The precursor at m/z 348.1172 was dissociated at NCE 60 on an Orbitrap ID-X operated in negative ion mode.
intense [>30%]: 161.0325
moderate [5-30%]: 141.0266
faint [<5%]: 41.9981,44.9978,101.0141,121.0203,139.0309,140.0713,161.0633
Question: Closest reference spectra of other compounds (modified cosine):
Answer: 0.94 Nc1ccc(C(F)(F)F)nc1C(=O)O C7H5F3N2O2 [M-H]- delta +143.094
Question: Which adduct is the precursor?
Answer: [M+HCOO]-
Question: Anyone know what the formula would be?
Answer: C13H16F3N3O2
Question: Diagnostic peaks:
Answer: 41.9981 = cyanate
Question: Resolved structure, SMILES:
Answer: O=C(Nc1ccc(C(F)(F)F)nc1)NC1(CO)CCCC1
